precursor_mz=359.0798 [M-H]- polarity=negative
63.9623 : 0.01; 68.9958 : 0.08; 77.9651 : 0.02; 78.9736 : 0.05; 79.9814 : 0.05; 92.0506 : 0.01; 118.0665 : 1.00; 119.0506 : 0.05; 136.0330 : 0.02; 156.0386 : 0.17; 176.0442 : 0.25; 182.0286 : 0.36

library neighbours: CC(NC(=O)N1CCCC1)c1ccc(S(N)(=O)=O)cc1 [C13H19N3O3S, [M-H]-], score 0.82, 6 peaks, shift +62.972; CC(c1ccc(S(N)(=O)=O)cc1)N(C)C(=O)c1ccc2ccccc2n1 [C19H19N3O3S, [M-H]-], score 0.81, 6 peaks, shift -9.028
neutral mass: 360.0868
formula: C14H15F3N4O2S
precursor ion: C14H14F3N4O2S-
smiles: CC(c1ccc(S(N)(=O)=O)cc1)N(C)c1nccc(C(F)(F)F)n1
instrument: Bruker timsTOF Pro 2
collision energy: 60 eV
ccs: 189.4
